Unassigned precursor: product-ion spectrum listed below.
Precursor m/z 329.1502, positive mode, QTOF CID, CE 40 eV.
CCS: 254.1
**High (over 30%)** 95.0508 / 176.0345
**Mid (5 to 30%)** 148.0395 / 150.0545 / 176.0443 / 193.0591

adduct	[M+H]+
formula	C18H20N2O4
smiles	Cc1ccc(CN(C(=O)c2ccc3c(c2)NC(=O)CO3)C(C)C)o1
name	N-[(5-methylfuran-2-yl)methyl]-3-oxo-N-(propan-2-yl)-3,4-dihydro-2H-1,4-benzoxazine-6-carboxamide
